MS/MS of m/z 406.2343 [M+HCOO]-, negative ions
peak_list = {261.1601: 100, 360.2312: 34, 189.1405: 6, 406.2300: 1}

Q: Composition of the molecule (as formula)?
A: C20H31N3O3
Q: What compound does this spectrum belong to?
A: N-tert-butyl-4-[2-(3-methylphenoxy)propanamido]piperidine-1-carboxamide
Q: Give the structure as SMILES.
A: Cc1cccc(OC(C)C(=O)NC2CCN(C(=O)NC(C)(C)C)CC2)c1
Q: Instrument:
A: Bruker timsTOF Pro 2
Q: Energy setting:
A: 20 eV
Q: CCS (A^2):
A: 201.6
